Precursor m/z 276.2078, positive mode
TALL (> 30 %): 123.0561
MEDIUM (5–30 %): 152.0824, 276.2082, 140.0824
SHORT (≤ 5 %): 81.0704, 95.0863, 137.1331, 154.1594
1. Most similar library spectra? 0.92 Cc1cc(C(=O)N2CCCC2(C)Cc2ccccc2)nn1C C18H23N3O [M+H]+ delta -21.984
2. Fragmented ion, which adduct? [M+H]+
3. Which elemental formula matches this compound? C16H25N3O
4. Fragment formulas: 152.0824 C7H10N3O+; 140.0824 C6H10N3O+; 123.0561 C6H7N2O+
5. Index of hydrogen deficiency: 6
6. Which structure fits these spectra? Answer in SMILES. c1(C)[nH]nc(C(=O)N2CC3(CCCC3)C2C(C)C)c1C
7. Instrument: Bruker timsTOF Pro 2
8. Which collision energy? stepped 20/40/60 eV
9. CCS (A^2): 165.4
